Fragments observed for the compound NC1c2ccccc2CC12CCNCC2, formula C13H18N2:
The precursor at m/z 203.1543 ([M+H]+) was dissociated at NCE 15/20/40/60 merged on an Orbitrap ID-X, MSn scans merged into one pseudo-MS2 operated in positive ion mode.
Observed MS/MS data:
44.0494 75 C2H6N+
56.0493 72 C3H6N+
91.0541 34 C7H7+
102.0463 41 C8H6+
115.0541 76 C9H7+
128.0619 338 C10H8+
129.0697 484 C10H9+
141.0697 59 C11H9+
142.0776 124 C11H10+
143.0854 72 C11H11+
152.0619 67 C12H8+
154.0775 36 C12H10+
157.1010 333 C12H13+
169.1011 56 C13H13+
186.1276 999 C13H16N+
203.1544 47 C13H19N2+
